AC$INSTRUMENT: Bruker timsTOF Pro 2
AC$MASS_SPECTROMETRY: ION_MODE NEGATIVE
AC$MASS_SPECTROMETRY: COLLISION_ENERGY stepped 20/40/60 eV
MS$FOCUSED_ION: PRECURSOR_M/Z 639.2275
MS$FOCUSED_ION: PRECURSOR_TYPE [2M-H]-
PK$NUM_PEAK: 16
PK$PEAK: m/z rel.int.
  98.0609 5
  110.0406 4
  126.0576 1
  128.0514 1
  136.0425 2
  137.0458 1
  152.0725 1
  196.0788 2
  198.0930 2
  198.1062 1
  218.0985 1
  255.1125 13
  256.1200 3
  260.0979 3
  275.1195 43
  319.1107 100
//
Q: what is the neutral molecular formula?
C16H17FN2O4
Compute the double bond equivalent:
9
Identify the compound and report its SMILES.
CN(C(=O)C1(C(=O)O)CC1)C1CCN(c2ccccc2F)C1=O
